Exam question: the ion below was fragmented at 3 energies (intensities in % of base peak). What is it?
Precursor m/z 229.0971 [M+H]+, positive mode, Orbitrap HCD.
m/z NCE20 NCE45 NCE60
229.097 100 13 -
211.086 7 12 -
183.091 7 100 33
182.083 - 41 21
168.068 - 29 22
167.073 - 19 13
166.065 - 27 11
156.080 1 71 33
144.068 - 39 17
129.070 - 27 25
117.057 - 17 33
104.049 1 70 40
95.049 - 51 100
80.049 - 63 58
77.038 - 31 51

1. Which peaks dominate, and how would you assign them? 211.086 C13H11N2O+, 183.091 C12H11N2+, 182.083 C12H10N2+, 168.068 C11H8N2+, 167.073 C12H9N+, 166.065 C12H8N+, 156.080 C11H10N+, 144.068 C9H8N2+
2. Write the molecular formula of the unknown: C13H12N2O2
3. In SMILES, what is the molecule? n1cc(C2CC2C(=O)O)cn1-c1ccccc1
